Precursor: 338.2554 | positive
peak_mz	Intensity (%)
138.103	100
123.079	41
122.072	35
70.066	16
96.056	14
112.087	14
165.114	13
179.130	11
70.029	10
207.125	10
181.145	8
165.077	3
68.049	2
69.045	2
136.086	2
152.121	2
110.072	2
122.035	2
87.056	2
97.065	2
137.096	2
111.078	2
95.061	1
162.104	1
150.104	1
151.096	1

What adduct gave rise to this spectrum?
[M+H]+
Candidate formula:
C17H31N5O2
Tentative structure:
CCC(CC)(CNC(=O)N1CCn2c(C(C)C)nnc2C1C)OC
Instrument:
Bruker timsTOF Pro 2
Which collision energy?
60 eV
Collision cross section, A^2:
185.6
